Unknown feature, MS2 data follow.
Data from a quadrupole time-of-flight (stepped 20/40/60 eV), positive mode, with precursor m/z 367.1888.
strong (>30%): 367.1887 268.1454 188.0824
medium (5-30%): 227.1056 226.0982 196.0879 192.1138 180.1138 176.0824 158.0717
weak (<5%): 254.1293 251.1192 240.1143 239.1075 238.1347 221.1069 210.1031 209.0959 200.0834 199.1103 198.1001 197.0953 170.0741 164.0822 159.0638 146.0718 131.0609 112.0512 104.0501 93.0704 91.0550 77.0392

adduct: [M+H]+
formula: C19H22N6O2
smiles: c1(C#N)cc2c(nc1N1CCC(C3CC3)C1c1n[nH]c(=O)n1C)COCC2
